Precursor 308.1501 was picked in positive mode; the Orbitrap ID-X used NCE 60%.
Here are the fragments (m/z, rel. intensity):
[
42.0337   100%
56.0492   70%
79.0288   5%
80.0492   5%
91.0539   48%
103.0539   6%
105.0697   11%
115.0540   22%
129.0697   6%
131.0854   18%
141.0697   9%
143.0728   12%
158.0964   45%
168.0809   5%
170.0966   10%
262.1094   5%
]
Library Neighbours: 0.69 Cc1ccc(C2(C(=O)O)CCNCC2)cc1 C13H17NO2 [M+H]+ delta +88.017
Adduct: [M+H]+
Candidate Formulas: C9H21N7O3S (+0.5 ppm), C13H22FNO6 (-1.0 ppm), C17H17N5O (-1.6 ppm), C12H17F4N5 (+2.7 ppm), C11H22ClF4N3 (-3.3 ppm); 11 CHNOPSFCl formulas within 5 ppm
Formula: C17H17N5O
Smiles: c1ccc(C2(c3nc(-c4ccncn4)no3)CCNCC2)cc1
